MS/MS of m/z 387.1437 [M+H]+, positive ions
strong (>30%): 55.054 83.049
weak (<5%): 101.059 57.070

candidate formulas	C21H22O7 (-0.3 ppm), C14H22N6O5S (-2.1 ppm), C20H25F3S2 (+3.7 ppm), C12H21F3N6O3S (+4.2 ppm); 63 CHNOPSFCl formulas within 5 ppm
formula	C21H22O7
diagnostic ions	57.070 = butyl cation
class	Furanocoumarins
np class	Shikimates and Phenylpropanoids > Coumarins
smiles	o1ccc2c(OCC(OC(=O)C(C)=CC)C(C)(C)O)c3ccc(=O)oc3cc12
name	Ostruthol
main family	Apiaceae
instrument	Orbitrap ID-X
collision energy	NCE 60
